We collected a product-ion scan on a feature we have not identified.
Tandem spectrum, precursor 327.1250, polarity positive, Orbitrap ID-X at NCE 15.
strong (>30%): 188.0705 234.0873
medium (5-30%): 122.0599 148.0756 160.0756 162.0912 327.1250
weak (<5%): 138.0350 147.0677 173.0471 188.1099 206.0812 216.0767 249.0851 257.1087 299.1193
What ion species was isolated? [M+H]+. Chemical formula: C17H15FN4O2. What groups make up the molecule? amide, methoxy, benzene ring, aryl fluoride. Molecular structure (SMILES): COc1ccc(-n2nnc(C(=O)Nc3ccccc3F)c2C)cc1.
